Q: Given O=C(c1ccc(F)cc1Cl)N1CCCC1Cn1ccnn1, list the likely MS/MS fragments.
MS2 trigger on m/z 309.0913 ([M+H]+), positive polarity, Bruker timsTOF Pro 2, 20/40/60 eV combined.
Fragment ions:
strong (>30%): 156.987 240.060
medium (5-30%): 128.991
weak (<5%): 108.984 143.007
Collision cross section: 166.7
